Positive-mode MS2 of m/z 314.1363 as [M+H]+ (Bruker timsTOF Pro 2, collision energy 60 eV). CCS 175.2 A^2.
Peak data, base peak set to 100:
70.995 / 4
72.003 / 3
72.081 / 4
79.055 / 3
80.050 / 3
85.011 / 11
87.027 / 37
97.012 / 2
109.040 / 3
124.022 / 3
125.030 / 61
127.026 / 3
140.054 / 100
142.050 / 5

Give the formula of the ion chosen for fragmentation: C14H24N3OS2+
Assign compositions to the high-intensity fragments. 140.054 C7H10NS+; 125.030 C6H7NS+; 87.027 C4H7S+
Interpret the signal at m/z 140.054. C7H10NS+
Loss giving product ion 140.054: C7H14N2OS
Elemental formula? C14H23N3OS2
Write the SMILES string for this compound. c1nc(C(C)NC(=O)N2CCSC(C)(C)C2)sc1CC
